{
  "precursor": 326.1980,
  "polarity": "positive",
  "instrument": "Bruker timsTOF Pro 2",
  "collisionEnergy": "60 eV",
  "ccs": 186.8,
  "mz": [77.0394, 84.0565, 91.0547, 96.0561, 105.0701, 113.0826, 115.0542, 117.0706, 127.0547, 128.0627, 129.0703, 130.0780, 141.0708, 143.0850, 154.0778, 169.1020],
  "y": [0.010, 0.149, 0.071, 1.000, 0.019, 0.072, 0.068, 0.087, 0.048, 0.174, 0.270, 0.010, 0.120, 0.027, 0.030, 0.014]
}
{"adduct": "[M+H]+", "formula": "C18H23N5O", "smiles": "Cc1n[nH]c(CNC(=O)NC2C3CCC2Cc2ccccc2C3)n1"}
